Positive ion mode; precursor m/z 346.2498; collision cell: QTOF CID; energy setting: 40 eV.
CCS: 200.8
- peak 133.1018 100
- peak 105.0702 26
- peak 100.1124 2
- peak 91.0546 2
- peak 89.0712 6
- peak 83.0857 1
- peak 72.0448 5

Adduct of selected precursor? [M+H]+
Assigned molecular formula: C20H31N3O2
Note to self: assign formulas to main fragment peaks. 133.1018 C10H13+; 105.0702 C8H9+; 89.0712 C3H9N2O+
Diagnostic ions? 91.0546 = benzyl/tropylium
Sum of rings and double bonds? 7
Give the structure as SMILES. CCc1ccc(C(C)NC(=O)CCNC(=O)NC2CCCCC2)cc1
Name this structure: 3-[(cyclohexylcarbamoyl)amino]-N-[1-(4-ethylphenyl)ethyl]propanamide
